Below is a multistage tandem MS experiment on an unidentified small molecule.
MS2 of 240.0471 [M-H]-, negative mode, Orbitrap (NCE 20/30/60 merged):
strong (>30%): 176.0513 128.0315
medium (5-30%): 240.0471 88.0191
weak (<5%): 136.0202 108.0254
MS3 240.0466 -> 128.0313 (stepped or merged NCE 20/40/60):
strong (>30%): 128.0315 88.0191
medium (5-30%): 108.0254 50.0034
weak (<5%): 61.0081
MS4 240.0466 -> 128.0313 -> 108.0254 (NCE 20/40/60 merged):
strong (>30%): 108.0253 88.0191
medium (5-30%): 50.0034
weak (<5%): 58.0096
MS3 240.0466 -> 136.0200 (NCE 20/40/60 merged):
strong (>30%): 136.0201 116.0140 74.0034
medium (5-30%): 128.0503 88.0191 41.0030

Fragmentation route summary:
C11H8F2NO3- -(C5H4O3)-> C6H4F2N- -(FH)-> C6H3FN-
C11H8F2NO3- -(C4H5FO2)-> C7H3FNO-
formula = C11H9F2NO3
smiles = O=C(O)C1(C(=O)Nc2c(F)cccc2F)CC1
